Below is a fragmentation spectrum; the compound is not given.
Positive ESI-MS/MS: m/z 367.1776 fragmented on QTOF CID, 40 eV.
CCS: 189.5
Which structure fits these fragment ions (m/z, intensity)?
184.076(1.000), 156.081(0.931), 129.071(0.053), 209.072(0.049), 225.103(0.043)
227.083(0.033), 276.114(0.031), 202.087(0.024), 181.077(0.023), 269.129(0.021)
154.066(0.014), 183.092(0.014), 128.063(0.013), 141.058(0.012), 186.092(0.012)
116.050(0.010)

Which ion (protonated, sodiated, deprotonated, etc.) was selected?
[M+H]+
Predicted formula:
C20H22N4O3
What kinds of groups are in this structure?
amide; alcohol; benzene ring; pyridine; pyrrolidine
Canonical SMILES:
CCc1nnc(C2CC(O)CN2C(=O)c2cc3cc(C)ccc3nc2C)o1
Known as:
(3R,5R)-1-(2,6-dimethylquinoline-3-carbonyl)-5-(5-ethyl-1,3,4-oxadiazol-2-yl)pyrrolidin-3-ol
